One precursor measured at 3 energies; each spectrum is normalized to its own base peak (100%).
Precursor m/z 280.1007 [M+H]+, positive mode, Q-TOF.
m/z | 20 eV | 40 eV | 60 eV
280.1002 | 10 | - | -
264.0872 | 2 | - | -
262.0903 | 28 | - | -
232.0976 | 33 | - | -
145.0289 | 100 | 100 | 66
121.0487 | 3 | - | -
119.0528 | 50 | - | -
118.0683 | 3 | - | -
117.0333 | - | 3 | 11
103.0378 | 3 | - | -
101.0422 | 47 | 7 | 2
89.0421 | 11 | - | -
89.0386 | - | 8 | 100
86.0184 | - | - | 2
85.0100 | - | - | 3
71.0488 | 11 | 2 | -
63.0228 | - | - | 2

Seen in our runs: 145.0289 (C9H5O2+) tops the low-energy scan, 89.0386 (C7H5+) tops the high-energy scan.
Fragments	262.0903 C14H16NO2S+; 232.0976 C13H14NO3+; 145.0289 C9H5O2+; 119.0528 C5H11OS+; 117.0333 C8H5O+; 101.0422 C5H9S+; 89.0421 C4H9S+; 89.0386 C7H5+
Formula	C14H17NO3S
Smiles	CSCC(CCO)NC(=O)c1coc2ccccc12
Name	N-[4-hydroxy-1-(methylsulfanyl)butan-2-yl]-1-benzofuran-3-carboxamide
